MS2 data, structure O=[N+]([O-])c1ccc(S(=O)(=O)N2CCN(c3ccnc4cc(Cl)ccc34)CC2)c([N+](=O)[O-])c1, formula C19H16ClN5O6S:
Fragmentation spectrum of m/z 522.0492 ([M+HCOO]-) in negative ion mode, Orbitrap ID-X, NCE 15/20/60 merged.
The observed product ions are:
strong (>30%): 183.0043 310.0415 [C13H13ClN3O2S-]
medium (5-30%): 64.9698 [HO2S-] 153.0058 447.0534
